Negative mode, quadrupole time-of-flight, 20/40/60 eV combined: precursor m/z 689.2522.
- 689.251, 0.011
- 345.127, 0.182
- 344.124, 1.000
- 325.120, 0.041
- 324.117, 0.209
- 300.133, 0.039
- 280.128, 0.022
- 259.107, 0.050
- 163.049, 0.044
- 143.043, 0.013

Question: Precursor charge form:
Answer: [2M-H]-
Question: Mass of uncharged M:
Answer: 345.1300
Question: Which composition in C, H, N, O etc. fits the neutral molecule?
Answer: C15H18F3N3O3
Question: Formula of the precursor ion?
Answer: C30H35F6N6O6-
Question: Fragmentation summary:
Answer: 163.049 C6H6F3N2-
Question: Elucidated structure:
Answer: Cc1nn(CC(F)(F)F)cc1C(=O)N1CCC2(CC1)CC2C(=O)O
